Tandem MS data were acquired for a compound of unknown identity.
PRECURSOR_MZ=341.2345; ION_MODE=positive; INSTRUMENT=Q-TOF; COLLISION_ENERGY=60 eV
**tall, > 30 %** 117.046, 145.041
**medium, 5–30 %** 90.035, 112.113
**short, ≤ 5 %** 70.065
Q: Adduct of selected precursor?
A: [M+H]+
Q: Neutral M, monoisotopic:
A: 340.2263
Q: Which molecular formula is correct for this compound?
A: C20H28N4O
Q: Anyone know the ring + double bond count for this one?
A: 9
Q: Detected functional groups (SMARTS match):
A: amide; tertiary amine; benzene ring; piperidine; pyrazole
Q: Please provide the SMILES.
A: CC1CCN(CC2CCCN(C(=O)c3cccc4[nH]ncc34)C2)CC1
